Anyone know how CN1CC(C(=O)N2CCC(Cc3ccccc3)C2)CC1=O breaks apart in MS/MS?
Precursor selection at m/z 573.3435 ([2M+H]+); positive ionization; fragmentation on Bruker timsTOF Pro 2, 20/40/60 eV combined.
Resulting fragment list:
strong (>30%): 244.134 [C15H18NO2+] 287.176 [C17H23N2O2+]
medium (5-30%): 216.139 [C14H18NO+]
weak (<5%): 162.129 [C11H16N+]
